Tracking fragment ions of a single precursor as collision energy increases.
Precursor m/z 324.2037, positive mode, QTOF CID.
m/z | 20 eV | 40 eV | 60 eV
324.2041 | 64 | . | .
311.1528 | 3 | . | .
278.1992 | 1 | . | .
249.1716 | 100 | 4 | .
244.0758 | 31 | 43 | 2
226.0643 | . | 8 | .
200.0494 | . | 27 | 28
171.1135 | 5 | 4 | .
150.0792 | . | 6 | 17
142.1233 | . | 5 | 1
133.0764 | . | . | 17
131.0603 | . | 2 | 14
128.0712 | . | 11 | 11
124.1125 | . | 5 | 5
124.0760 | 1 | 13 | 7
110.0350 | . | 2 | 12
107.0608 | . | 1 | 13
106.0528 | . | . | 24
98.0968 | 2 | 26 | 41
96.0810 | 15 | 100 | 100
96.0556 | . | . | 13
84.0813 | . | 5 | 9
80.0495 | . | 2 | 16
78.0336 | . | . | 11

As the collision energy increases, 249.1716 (C13H21N4O+) gives way to 96.0810 (C6H10N+) as the dominant ion.
Q: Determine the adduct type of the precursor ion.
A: [M+H]+
Q: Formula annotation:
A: C15H25N5O3
Q: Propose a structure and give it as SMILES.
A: CCCn1[nH]ccc1=NC(=O)CN1CCC(C)(NCC(=O)O)C1
